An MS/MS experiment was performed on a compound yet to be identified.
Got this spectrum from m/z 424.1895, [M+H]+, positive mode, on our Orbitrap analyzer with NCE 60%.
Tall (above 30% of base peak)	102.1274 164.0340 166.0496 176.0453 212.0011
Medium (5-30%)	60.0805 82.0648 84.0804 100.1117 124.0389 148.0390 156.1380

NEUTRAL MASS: 423.1828
PRECURSOR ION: C20H30N3O5S+
FRAGMENTS: 212.0011 C8H6NO4S+; 156.1380 C9H18NO+; 148.0390 C8H6NO2+; 102.1274 C6H16N+; 100.1117 C6H14N+; 84.0804 C5H10N+; 82.0648 C5H8N+; 60.0805 C3H10N+
DIAGNOSTIC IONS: 84.0804 = tetrahydropyridinium (piperidine type)
FORMULA: C20H29N3O5S
RDBE: 8
GROUPS: amide; lactam; sulfonamide; benzene ring; piperidine
SMILES: CCCN(CCC)C(=O)C1CCN(S(=O)(=O)c2ccc3c(c2)NC(=O)CO3)CC1
NAME: 1-[(3-oxo-3,4-dihydro-2H-1,4-benzoxazin-6-yl)sulfonyl]-N,N-dipropylpiperidine-4-carboxamide
